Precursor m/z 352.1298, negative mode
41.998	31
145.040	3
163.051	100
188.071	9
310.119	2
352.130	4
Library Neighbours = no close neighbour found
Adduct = [M-H]-
Neutral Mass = 353.1376
Formula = C19H19N3O4
Diagnostic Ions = 41.998 = cyanate
Smiles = COc1cccc(N2CC(NC(=O)c3cccc(C(N)=O)c3)CC2=O)c1
Instrument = Orbitrap ID-X
Collision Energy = NCE 30
